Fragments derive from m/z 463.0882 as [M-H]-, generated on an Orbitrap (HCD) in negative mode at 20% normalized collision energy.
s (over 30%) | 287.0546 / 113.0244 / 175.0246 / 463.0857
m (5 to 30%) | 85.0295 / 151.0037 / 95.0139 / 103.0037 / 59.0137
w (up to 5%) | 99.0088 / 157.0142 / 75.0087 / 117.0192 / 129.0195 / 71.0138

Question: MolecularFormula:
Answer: C21H20O12
Question: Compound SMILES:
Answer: O=C1CC(c2ccc(O)c(O)c2)Oc2cc(OC3OC(C(=O)O)C(O)C(O)C3O)cc(O)c21
Question: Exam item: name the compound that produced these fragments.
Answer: Eriodictyol 7-O-glucuronide
